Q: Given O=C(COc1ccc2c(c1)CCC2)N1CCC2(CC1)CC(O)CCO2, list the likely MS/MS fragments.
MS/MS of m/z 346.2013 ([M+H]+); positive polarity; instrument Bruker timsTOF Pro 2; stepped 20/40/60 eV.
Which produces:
346.2021=100(C20H28NO4+)  272.1651=23(C17H22NO2+)  192.1021=7(C11H14NO2+)  147.0808=29(C10H11O+)  138.0925=7(C8H12NO+)  137.0961=10(C9H13O+)  119.0857=16(C9H11+)  117.0701=17(C9H9+)  115.0546=9(C9H7+)  96.0809=11(C6H10N+)  91.0543=17(C7H7+)  82.0654=9(C5H8N+)
Collision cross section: 192.0
